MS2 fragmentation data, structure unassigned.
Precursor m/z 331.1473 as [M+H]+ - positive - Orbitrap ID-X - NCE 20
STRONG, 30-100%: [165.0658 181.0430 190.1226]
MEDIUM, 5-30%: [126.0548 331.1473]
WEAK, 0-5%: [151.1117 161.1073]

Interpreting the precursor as [M+H]+ gives M = 331.1473 - 1.0073, i.e. 330.1400 Da.
Accurate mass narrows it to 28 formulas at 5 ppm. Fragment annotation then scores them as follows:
C18H22N2O2S -0.5 ppm, 100%
C15H23FN2O3S -4.0 ppm, 100%
C11H19FN8OS +4.1 ppm, 81%
Candidate C18H22N2O2S preferred (-0.5 ppm, RDBE 9); candidates such as C15H23FN2O3S achieve the same coverage only with more heteroatom kinds.
Major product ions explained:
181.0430 C8H9N2OS+, loss of C10H14O
151.1117 C10H15O+, loss of C8H8N2OS
Fragment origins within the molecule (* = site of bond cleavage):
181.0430 *C(=S)N(C)c1cccc(OC)n1
151.1117 *Oc1cccc(C(C)(C)C)c1
Superclass/class: Benzenoids > Benzene and substituted derivatives > Phenylpropanes
The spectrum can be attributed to Pyributicarb, C18H22N2O2S, c1(OC(=S)N(C)c2cccc(OC)n2)cccc(C(C)(C)C)c1.
